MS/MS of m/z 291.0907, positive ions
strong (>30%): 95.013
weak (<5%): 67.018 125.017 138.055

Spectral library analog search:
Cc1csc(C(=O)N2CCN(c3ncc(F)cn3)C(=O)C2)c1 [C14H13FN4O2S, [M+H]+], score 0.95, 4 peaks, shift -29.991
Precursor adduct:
[M+H]+
Which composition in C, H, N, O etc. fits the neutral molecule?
C15H15ClN2O2
Q: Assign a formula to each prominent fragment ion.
95.013 C5H3O2+
What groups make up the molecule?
amide; secondary amine; benzene ring; piperazine; furan; aryl chloride
Structure, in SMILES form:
O=C(c1ccoc1)N1CCNC(c2cccc(Cl)c2)C1
Instrument:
Bruker timsTOF Pro 2
Energy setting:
60 eV
CCS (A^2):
171.1
